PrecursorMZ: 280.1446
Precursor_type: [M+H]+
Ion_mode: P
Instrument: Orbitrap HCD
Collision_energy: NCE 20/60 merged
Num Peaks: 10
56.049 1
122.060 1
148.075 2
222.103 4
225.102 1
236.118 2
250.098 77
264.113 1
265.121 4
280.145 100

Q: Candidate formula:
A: C17H17N3O
Q: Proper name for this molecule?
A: Verubulin
Q: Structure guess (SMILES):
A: COc1ccc(N(C)c2nc(C)nc3ccccc23)cc1
